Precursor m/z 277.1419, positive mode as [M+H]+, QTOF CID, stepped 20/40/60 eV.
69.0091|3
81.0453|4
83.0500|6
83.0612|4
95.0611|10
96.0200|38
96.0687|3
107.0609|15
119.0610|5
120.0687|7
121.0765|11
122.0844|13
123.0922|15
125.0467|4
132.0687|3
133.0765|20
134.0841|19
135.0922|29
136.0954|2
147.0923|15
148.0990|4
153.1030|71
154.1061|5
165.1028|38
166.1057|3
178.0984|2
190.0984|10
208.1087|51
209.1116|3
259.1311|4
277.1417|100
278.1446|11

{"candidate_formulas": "C10H21N4O3P (-1.8 ppm), C14H19F3O2 (+3.3 ppm), C12H16N6O2 (+4.2 ppm); 20 CHNOPSFCl formulas within 10 ppm", "formula": "C12H16N6O2", "fragments": "208.1087 C10H14N3O2+; 165.1028 C9H13N2O+; 153.1030 C8H13N2O+", "smiles": "Cn1ccnc1C1OCCC1CNC(=O)c1nc[nH]n1"}
